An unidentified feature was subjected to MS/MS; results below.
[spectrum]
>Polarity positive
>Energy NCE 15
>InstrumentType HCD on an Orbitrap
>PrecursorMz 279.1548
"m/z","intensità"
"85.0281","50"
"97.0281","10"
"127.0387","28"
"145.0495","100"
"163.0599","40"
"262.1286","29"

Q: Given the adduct [M+NH4]+, what is the neutral mass? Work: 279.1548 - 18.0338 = 261.1210 Da.
Note: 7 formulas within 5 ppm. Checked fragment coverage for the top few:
C11H19NO6 -1.0 ppm, 85%
C7H15F4N5O -1.1 ppm, 27%
C12H20FNO2S +4.2 ppm, 24%
With C11H19NO6, the peak at m/z 145.0495 becomes C6H9O4+; with C7H15F4N5O it stays unassigned.
Top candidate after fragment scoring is C11H19NO6 at -1.0 ppm with RDBE 3.
Going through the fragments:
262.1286 C11H20NO6+, loss of ammonia from the adduct (H3N)
163.0599 C6H11O5+, loss of C5H12N2O
145.0495 C6H9O4+, loss of C5H14N2O2
127.0387 C6H7O3+, loss of C5H16N2O3
85.0281 C4H5O2+, loss of C7H18N2O4
Which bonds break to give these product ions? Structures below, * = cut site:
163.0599 *C1OC(CO)C(O)C(O)C1O
Structure: CC(C#N)C(C)OC1OC(CO)C(O)C(O)C1O (C11H19NO6).
